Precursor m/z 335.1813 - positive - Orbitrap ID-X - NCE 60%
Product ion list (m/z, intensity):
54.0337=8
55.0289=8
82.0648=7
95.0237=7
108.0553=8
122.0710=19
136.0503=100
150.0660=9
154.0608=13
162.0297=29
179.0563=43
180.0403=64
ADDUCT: [M+H]+
NEUTRAL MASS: 334.1753
FORMULA: C15H22N6O3
RDBE: 8
SMILES: CCCCn1c(=O)[nH]c(=O)c2c1nc(CN1CCNC(=O)C1)n2C
